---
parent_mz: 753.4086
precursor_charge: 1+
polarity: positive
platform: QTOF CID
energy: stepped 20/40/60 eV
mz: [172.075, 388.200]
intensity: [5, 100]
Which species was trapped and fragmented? [2M+Na]+
Which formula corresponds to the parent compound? C22H27N3O2
Major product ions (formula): 388.200 C22H27N3NaO2+, 172.075 C11H10NO+
Candidate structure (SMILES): CC(NC(=O)NC1c2ccccc2CC1O)c1cccc(N2CCCC2)c1
